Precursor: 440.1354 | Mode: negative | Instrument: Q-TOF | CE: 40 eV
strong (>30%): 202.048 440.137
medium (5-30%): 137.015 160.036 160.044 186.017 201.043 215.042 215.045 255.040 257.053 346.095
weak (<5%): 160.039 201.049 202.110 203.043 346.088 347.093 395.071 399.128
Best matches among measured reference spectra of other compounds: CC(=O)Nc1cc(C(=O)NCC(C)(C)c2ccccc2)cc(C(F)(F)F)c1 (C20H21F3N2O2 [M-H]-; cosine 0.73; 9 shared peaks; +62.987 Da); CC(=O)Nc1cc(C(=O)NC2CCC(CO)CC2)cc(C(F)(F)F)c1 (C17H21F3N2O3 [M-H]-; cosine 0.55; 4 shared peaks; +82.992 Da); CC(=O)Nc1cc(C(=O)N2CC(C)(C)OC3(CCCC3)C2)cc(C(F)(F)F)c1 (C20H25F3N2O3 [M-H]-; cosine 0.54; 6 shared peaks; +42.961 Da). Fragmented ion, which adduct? [M-H]-. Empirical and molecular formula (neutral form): C21H23ClF3N3O2. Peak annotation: 202.048 C9H7F3NO-; 186.017 C8H3F3NO-; 160.036 C7H5F3N-. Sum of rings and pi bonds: 10. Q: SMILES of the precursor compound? CC(=O)Nc1cc(C(=O)NCC(CN(C)C)c2ccc(Cl)cc2)cc(C(F)(F)F)c1. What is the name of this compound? N-[2-(4-chlorophenyl)-3-(dimethylamino)propyl]-3-acetamido-5-(trifluoromethyl)benzamide.
